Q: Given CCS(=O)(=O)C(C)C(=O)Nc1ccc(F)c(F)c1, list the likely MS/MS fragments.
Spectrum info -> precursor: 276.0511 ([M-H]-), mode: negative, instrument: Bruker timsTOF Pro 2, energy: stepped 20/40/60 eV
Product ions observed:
high: m/z 121.0328 [C4H9O2S-]; 93.0017 [C2H5O2S-]
mid: m/z 276.0512 [C11H12F2NO3S-]; 128.0320 [C6H4F2N-]; 63.9628 [O2S-]
low: m/z 154.0108 [C7H2F2NO-]
